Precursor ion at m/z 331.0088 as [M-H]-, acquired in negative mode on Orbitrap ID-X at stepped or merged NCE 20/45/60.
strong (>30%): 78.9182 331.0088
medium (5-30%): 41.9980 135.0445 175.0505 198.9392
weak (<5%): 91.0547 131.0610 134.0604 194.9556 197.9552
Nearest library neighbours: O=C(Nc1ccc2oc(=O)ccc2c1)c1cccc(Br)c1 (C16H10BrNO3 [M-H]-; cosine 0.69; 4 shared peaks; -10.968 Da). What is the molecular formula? C15H13BrN2O2. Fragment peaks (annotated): 175.0505 C9H7N2O2-; 78.9182 Br-; 41.9980 CNO-. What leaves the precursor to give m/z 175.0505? C6H5Br. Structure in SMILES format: c1(C(=O)NNC(=O)c2cccc(C)c2)cccc(Br)c1.
